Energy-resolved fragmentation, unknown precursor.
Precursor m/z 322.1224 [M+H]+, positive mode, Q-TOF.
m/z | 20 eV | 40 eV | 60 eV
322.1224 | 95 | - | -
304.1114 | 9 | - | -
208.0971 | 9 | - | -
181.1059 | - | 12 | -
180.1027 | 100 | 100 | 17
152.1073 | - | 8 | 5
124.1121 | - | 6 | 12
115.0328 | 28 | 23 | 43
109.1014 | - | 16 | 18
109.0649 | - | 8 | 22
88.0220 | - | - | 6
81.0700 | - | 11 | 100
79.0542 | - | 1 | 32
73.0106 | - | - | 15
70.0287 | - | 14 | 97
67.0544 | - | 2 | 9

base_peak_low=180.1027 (C10H14NO2+); base_peak_high=81.0700 (C6H9+)
1. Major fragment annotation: 180.1027 C10H14NO2+; 124.1121 C8H14N+; 115.0328 C4H7N2S+; 109.0649 C7H9O+; 81.0700 C6H9+; 79.0542 C6H7+; 70.0287 C3H4NO+
2. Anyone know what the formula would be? C15H19N3O3S
3. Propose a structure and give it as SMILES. Cc1cnc(NC(=O)C(C)N2C(=O)C3CCCCC3C2=O)s1
4. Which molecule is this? (2S)-2-(1,3-dioxo-octahydro-1H-isoindol-2-yl)-N-(5-methyl-1,3-thiazol-2-yl)propanamide
